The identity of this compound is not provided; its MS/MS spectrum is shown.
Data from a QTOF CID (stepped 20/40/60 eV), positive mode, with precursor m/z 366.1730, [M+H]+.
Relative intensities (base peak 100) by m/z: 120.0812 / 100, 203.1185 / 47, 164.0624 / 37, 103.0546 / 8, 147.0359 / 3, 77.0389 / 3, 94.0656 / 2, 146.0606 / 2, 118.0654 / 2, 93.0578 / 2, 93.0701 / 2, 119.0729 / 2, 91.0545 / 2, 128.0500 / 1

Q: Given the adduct [M+H]+, what is the neutral mass? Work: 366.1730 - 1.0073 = 365.1657 Da.
Taking C20H20FN5O from the 60 candidates at 10 ppm (+1.5 ppm error, RDBE 13).
Main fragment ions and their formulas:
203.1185 C12H15N2O+, loss of C8H6FN3
164.0624 C8H7FN3+, loss of C12H14N2O
147.0359 C8H4FN2+, loss of C12H17N3O
120.0812 C8H10N+, loss of C12H11FN4O
103.0546 C8H7+, loss of C12H14FN5O
77.0389 C6H5+, loss of C14H16FN5O; phenyl
Correct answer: c1ccc(F)c2ncnc(NC(C)c3ccc(NC(=O)NC4CC4)cc3)c12 with formula C20H20FN5O
